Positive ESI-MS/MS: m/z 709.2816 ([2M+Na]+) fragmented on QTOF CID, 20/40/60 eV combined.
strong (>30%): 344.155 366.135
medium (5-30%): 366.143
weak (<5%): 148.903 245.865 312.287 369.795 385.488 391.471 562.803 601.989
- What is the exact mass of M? 343.1467
- Predicted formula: C17H21N5OS
